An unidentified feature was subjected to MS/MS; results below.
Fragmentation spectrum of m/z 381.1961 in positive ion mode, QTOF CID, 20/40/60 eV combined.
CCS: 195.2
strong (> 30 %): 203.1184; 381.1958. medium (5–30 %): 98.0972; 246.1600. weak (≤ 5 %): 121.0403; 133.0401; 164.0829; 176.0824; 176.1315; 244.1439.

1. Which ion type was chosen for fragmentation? [M+H]+
2. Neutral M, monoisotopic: 380.1882
3. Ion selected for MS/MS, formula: C18H29N4O3S+
4. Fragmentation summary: 246.1600 C14H20N3O+, 203.1184 C12H15N2O+, 98.0972 C6H12N+
5. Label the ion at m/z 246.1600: C14H20N3O+
6. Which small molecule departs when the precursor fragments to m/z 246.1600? C4H9NO2S
7. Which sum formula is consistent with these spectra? C18H28N4O3S
8. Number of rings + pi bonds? 7
9. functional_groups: amide; tertiary amine; aniline nitrogen; pyridine
10. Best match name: 6-(azepan-1-yl)-N-[2-(1,1-dioxo-1lambda6-thiomorpholin-4-yl)ethyl]pyridine-3-carboxamide
11. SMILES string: O=C(NCCN1CCS(=O)(=O)CC1)c1ccc(N2CCCCCC2)nc1
